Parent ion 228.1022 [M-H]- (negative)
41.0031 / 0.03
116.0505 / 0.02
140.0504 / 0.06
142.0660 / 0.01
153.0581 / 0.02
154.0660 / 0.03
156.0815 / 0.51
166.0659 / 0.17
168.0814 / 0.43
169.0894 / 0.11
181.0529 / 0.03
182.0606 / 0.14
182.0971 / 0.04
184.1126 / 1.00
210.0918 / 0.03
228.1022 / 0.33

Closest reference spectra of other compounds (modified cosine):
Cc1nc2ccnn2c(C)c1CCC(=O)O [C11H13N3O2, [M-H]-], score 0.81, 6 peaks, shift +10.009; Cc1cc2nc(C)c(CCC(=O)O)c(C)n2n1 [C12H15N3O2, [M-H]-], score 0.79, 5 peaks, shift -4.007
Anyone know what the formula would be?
C14H15NO2
Which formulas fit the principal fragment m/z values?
184.1126 C13H14N-, 168.0814 C12H10N-, 156.0815 C11H10N-
Please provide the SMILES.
O=C(O)CC1CCCc2c1[nH]c1ccccc21
Instrument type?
Orbitrap ID-X, MSn scans merged into one pseudo-MS2
Collision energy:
stepped or merged NCE 20/30/40/60
